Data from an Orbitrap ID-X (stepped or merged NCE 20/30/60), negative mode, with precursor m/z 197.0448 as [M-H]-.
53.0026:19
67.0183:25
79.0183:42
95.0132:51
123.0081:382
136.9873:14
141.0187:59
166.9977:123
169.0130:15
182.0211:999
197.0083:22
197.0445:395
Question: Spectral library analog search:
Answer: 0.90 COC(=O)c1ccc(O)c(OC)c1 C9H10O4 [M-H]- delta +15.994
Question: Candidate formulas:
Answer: C7H12F2O2S (-2.7 ppm), C10H11FOS (+3.1 ppm), C9H10O5 (-3.8 ppm), C5H6F4N4 (-4.0 ppm)
Question: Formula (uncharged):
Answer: C9H10O5
Question: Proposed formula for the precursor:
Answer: C9H9O5-
Question: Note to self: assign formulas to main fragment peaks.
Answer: 182.0211 C8H6O5-, 166.9977 C7H3O5-, 123.0081 C6H3O3-
Question: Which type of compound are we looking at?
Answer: Benzenoids / Benzene and substituted derivatives
Question: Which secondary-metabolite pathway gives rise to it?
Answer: Shikimates and Phenylpropanoids; Phenolic acids (C6-C1); Simple phenolic acids
Question: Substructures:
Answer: ester; phenol; methoxy; benzene ring
Question: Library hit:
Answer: m3OMG
Question: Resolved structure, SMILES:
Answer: COC(=O)c1cc(O)c(O)c(OC)c1
Question: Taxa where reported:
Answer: Crinodendron hookerianum, Acer rubrum
